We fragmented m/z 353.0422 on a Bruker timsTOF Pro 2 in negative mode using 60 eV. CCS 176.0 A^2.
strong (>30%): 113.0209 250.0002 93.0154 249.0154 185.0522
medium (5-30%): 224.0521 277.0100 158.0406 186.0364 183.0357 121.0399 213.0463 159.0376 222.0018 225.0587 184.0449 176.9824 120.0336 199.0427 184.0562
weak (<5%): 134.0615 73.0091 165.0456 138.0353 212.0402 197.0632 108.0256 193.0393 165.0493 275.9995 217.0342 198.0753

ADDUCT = [M-H]-
NEUTRAL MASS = 354.0486
FORMULA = C15H12F2N2O4S
FRAGMENTS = 176.9824 C6H3F2O2S-; 134.0615 C8H8NO-; 121.0399 C6H5N2O-; 113.0209 C6H3F2-
GROUPS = lactam, aniline nitrogen, sulfonamide, benzene ring, aryl fluoride
SMILES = CC1Oc2ccc(NS(=O)(=O)c3ccc(F)cc3F)cc2NC1=O
